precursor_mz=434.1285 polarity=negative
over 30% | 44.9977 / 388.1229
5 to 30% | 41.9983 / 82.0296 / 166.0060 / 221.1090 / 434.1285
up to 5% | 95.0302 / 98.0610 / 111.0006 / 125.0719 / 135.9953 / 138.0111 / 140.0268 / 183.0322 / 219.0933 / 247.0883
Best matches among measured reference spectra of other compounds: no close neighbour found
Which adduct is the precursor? [M+HCOO]-
Neutral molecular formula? C20H21ClFN3O2
Annotated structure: O=C(NCc1ccc(Cl)cc1)NCC1CC(=O)N(Cc2ccc(F)cc2)C1
Instrument: Orbitrap ID-X, MSn scans merged into one pseudo-MS2
Collision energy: merged NCE 15/20/30/40/60
